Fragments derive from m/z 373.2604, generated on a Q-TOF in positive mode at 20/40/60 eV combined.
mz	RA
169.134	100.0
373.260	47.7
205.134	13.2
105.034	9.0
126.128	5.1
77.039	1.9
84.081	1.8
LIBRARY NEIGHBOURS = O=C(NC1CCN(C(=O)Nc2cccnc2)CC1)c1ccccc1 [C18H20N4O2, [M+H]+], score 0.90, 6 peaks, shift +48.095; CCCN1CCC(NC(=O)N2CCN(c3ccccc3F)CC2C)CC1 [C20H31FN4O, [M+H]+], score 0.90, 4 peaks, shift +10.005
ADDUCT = [M+H]+
FORMULA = C21H32N4O2
NAME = 4-benzamido-N-[2-(1-methylpiperidin-4-yl)ethyl]piperidine-1-carboxamide
SMILES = CN1CCC(CCNC(=O)N2CCC(NC(=O)c3ccccc3)CC2)CC1
